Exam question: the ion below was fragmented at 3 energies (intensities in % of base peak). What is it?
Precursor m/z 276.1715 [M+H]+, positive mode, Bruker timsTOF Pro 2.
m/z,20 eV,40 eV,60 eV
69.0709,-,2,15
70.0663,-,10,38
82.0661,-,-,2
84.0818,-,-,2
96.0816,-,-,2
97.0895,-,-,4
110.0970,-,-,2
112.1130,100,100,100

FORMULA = C15H21N3O2
SMILES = Cc1cc(-c2noc(CN3CCC(C)CC3)n2)c(C)o1
